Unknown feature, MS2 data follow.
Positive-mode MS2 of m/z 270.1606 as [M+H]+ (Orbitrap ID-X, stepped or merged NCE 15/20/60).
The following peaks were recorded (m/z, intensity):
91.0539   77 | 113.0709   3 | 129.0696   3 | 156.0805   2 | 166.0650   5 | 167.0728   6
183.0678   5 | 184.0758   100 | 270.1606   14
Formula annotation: C16H19N3O
Q: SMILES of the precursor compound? O=C(c1cccn1Cc1ccccc1)N1CCNCC1
